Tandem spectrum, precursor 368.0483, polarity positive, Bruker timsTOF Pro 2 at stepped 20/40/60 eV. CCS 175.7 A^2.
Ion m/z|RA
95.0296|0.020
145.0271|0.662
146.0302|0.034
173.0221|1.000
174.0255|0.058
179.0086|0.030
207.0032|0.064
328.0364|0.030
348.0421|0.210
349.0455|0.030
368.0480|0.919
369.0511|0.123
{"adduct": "[M+H]+", "neutral_mass": "367.0402", "neutral_losses": "FH (hydrogen fluoride) to 348.0421", "formula": "C16H9F4N3OS", "rdbe": "12", "groups": "amide, benzene ring, trifluoromethyl, aryl fluoride", "smiles": "O=C(Nc1nc(-c2ccc(F)cc2)ns1)c1ccccc1C(F)(F)F", "name": "N-[3-(4-fluorophenyl)-1,2,4-thiadiazol-5-yl]-2-(trifluoromethyl)benzamide"}
